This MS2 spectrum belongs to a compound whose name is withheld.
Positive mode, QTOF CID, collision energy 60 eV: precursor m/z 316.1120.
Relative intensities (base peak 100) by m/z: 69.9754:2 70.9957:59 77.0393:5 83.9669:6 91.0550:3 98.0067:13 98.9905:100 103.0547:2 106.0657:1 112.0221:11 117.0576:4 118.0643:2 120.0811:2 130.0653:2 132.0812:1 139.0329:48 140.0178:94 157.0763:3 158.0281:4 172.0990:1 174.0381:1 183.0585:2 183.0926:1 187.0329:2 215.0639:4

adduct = [M+H]+
precursor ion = C16H18N3O2S+
diagnostic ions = 77.0393 = phenyl
formula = C16H17N3O2S
groups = amide; lactam; benzene ring; piperazine; thiazole
smiles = Cc1nc(C(=O)N2CCN(c3ccccc3)C(=O)C2)c(C)s1
